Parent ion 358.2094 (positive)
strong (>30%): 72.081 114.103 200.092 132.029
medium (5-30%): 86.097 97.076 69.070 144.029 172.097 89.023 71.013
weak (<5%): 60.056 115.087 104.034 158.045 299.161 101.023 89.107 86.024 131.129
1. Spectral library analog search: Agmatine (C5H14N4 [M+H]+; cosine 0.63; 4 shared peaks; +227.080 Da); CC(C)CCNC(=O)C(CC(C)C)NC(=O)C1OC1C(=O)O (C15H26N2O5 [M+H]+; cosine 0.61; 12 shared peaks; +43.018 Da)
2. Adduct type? [M+H]+
3. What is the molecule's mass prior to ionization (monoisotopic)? 357.2012
4. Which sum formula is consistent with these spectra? C15H27N5O5
5. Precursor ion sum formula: C15H28N5O5+
6. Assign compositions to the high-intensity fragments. 200.092 C9H14NO4+, 132.029 C4H6NO4+, 114.103 C5H12N3+, 86.097 C5H12N+, 72.081 C4H10N+
7. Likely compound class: Organoheterocyclic compounds > Epoxides > Oxirane carboxylic acids and derivatives
8. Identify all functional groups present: carboxylic acid; amide; guanidine; epoxide
9. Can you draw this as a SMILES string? CC(C)CC(NC(=O)C1OC1C(=O)O)C(=O)NCCCCN=C(N)N
10. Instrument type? Orbitrap ID-X
11. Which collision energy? 45% (normalized)
